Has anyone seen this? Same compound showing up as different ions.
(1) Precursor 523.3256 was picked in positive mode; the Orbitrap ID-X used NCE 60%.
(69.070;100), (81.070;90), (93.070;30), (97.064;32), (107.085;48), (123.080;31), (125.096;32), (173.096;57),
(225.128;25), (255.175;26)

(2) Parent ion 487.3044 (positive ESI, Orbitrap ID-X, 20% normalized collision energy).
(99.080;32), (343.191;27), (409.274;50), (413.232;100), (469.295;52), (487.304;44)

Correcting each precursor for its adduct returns 522.3183 from 523.3256 as [M+H]+, 522.3183 from 487.3044 as [M+H-2H2O]+.
Molecular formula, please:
C29H46O8
Assign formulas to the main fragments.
from the [M+H-2H2O]+ precursor, 469.295 C29H41O5+; 413.232 C25H33O5+; 409.274 C27H37O3+; 343.191 C21H27O4+; 99.080 C6H11O+
Identified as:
3-O-Acetyl-20-hydroxyecdysone
Canonical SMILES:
CC(=O)OC1CC2C(=O)C=C3C(CCC4(C)C(C(C)(O)C(O)CCC(C)(C)O)CCC34O)C2(C)CC1O
